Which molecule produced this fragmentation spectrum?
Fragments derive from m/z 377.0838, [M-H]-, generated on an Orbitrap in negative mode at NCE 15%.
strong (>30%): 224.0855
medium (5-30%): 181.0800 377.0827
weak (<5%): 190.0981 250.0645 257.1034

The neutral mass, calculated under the [M-H]- assumption, is 377.0838 + 1.0073 = 378.0911 Da.
Mass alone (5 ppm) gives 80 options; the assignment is C17H19ClN4O2S, error -1.7 ppm, RDBE 10.
Observed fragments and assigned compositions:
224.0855 C10H14N3OS-, loss of C7H4ClNO
181.0800 C9H13N2S-, loss of C8H5ClN2O2
The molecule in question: PROTO-1 (C17H19ClN4O2S), SMILES CCN1CCc2c(sc(NC(=O)Nc3ccc(Cl)cc3)c2C(N)=O)C1.
